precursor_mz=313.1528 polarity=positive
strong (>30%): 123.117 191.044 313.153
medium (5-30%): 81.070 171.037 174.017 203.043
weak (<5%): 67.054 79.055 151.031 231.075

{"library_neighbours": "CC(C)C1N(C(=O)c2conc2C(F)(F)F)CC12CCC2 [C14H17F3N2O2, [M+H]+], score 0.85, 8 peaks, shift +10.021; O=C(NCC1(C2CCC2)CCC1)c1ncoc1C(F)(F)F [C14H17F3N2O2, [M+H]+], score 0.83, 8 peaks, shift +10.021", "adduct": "[M+H-H2O]+", "formula": "C16H21F3N2O2", "fragments": "231.075 C10H10F3N2O+, 203.043 C8H6F3N2O+, 191.044 C7H6F3N2O+, 174.017 C7H3F3NO+, 171.037 C7H5F2N2O+, 151.031 C7H4FN2O+, 123.117 C9H15+, 81.070 C6H9+", "smiles": "CC(O)(CNC(=O)c1ccncc1C(F)(F)F)C1CCCCC1", "instrument": "Bruker timsTOF Pro 2", "collision_energy": "20 eV", "ccs": "166.9"}
